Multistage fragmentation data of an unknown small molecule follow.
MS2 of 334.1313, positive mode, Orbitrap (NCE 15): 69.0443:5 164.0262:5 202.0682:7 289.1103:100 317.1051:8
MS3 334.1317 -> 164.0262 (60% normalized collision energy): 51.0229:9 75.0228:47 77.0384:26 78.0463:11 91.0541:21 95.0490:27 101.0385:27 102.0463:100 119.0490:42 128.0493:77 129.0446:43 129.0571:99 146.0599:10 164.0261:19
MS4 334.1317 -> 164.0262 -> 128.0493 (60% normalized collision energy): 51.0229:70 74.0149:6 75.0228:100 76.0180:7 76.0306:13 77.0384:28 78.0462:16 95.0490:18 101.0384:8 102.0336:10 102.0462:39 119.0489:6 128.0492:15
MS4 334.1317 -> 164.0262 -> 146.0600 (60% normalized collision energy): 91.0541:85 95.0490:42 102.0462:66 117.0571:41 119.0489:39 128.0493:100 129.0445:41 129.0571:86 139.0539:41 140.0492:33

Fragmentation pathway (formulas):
C17H21ClN3O2+ -(C8H14N2O2)-> C9H7ClN+ -(ClH)-> C9H6N+
Adduct	[M+H]+
Formula	C17H20ClN3O2
Smiles	NC(=O)C1(NC(=O)Cn2ccc3ccc(Cl)cc32)CCCCC1
Name	1-[2-(6-chloro-1H-indol-1-yl)acetamido]cyclohexane-1-carboxamide
